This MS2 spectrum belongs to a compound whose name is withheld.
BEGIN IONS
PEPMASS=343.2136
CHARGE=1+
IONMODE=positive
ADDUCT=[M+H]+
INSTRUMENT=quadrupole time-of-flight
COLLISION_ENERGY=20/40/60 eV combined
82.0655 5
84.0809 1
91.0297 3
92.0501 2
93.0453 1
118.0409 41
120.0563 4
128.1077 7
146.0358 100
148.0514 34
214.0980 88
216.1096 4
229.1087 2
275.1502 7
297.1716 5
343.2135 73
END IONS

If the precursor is [M+H]+, then M = 343.2136 - 1.0073 = 342.2063 Da.
Accurate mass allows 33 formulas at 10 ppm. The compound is C19H26N4O2 (+2.2 ppm, 9 rings plus double bonds).
Consistent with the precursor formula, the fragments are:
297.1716 C17H21N4O+, loss of ethanol (C2H6O)
275.1502 C14H19N4O2+, loss of C5H8
214.0980 C12H12N3O+, loss of C7H15NO
148.0514 C7H6N3O+, loss of C12H21NO
146.0358 C7H4N3O+, loss of C12H23NO
128.1077 C7H14NO+, loss of C12H13N3O
118.0409 C6H4N3+, loss of C13H23NO2
It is 1-{1-cyclopentyl-1H-pyrazolo[3,4-b]pyridine-5-carbonyl}-3-ethoxypiperidine, C19H26N4O2; SMILES string CCOC1CCCN(C(=O)c2cnc3c(cnn3C3CCCC3)c2)C1.
